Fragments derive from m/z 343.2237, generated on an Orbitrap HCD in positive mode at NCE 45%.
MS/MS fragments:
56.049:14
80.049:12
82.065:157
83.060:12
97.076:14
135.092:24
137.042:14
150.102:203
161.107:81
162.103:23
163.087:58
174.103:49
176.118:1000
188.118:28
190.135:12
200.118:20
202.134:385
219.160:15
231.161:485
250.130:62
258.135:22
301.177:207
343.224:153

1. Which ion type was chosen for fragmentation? [M+H]+
2. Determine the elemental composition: C18H26N6O
3. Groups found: tertiary amine; aniline nitrogen; piperazine; pyrimidine
4. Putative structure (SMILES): Cc1nc2c(c(N3CCN(Cc4nc(C(C)C)no4)CC3)n1)CCC2
5. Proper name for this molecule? 1-{2-methyl-5H,6H,7H-cyclopenta[d]pyrimidin-4-yl}-4-{[3-(propan-2-yl)-1,2,4-oxadiazol-5-yl]methyl}piperazine
